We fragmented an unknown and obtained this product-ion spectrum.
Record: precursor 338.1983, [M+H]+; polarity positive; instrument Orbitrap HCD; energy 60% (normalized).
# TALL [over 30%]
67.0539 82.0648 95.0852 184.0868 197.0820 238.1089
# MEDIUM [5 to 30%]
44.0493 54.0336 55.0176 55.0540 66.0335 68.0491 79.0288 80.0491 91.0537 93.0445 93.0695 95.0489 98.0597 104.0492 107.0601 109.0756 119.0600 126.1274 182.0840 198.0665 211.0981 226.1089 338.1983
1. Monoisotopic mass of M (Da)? 337.1903
2. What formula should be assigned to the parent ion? C19H24N5O+
3. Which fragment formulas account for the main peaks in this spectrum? 238.1089 C13H12N5+; 197.0820 C11H9N4+; 95.0852 C7H11+; 82.0648 C5H8N+; 67.0539 C5H7+
4. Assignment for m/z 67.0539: C5H7+
5. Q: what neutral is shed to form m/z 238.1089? C6H12O
6. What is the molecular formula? C19H23N5O
7. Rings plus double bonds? 11
8. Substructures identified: alcohol; aniline nitrogen; benzene ring
9. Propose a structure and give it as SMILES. CN(CC1CCCCC1O)c1ccc2nnc(-c3ccccc3)n2n1
